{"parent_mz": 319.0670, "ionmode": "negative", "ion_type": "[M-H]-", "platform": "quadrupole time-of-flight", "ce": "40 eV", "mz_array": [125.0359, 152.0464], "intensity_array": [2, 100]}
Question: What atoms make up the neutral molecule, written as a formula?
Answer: C14H13FN4O2S
Question: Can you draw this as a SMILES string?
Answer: O=C1CCC(C(=O)Nc2nnc(Cc3cccc(F)c3)s2)N1
